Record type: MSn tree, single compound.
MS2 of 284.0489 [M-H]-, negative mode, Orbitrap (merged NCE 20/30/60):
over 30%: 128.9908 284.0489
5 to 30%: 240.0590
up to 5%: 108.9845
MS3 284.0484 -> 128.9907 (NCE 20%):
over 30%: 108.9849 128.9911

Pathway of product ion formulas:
C13H12ClFNO3- -(C7H9NO3)-> C6H3ClF-
Elemental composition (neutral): C13H13ClFNO3. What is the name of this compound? 1-(2-chloro-6-fluorobenzoyl)piperidine-3-carboxylic acid. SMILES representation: O=C(O)C1CCCN(C(=O)c2c(F)cccc2Cl)C1.
